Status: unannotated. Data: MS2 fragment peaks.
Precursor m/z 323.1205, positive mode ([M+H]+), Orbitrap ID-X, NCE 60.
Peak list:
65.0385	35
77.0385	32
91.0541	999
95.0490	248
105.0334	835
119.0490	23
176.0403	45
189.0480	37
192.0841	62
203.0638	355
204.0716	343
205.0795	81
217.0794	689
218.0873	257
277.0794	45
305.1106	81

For [M+H]+ the neutral molecule weighs 323.1205 - 1.0073 = 322.1132.
31 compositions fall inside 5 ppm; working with C19H18N2OS (-2.4 ppm; RDBE 12).
Interpretation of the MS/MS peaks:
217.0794 C12H13N2S+, loss of C7H6O
204.0716 C11H12N2S+, loss of C8H7O
203.0638 C11H11N2S+, loss of C8H8O
105.0334 C7H5O+, loss of C12H14N2S; benzoyl
91.0541 C7H7+, loss of C12H12N2OS
Here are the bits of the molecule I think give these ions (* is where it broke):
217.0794 *CSc1nc(C)c2c(c1C#N)CCCC2
204.0716 *Sc1nc(C)c2c(c1C#N)CCCC2
203.0638 *Sc1nc(C)c2c(c1C#N)CCCC2
105.0334 *C(=O)c1ccccc1
Solution: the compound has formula C19H18N2OS and SMILES Cc1nc(SCC(=O)c2ccccc2)c(C#N)c2c1CCCC2.
